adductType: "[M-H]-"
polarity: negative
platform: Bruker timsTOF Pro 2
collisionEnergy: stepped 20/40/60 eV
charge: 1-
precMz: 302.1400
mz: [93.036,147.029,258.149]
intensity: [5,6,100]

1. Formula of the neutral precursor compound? C17H21NO4
2. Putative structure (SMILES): C1CCC2C(C1)C2C(=O)NCc1ccc(C(=O)O)c(OC)c1
